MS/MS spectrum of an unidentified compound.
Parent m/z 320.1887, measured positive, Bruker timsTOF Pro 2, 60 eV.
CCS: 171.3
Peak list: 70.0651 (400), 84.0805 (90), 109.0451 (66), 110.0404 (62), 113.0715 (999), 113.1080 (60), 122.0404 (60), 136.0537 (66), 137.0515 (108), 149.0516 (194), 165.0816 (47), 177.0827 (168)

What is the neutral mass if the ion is [M+H]+? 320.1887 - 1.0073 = 319.1814 Da.
Formula: C16H22FN5O, +1.8 ppm, RDBE 8 (one of 17 candidates at 10 ppm).
Reading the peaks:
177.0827 C10H10FN2+, loss of C6H13N3O
165.0816 C9H10FN2+, loss of C7H13N3O
149.0516 C8H6FN2+, loss of C8H17N3O
137.0515 C7H6FN2+, loss of C9H17N3O
113.1080 C6H13N2+, loss of C10H10FN3O
113.0715 C5H9N2O+, loss of C11H14FN3
109.0451 C7H6F+, loss of C9H17N5O; fluorobenzyl
84.0805 C5H10N+, loss of C11H13FN4O
70.0651 C4H8N+, loss of C12H15FN4O
Each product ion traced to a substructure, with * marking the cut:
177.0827 *Cc1nc2cc(F)ccc2n1CC
165.0816 *c1nc2cc(F)ccc2n1CC
137.0515 *c1nc2cc(F)ccc2n1*
113.1080 *CN1CCCN(*)CC1
Spectrum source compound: CCn1c(CN2CCCN(C(N)=O)CC2)nc2cc(F)ccc21, C16H22FN5O.
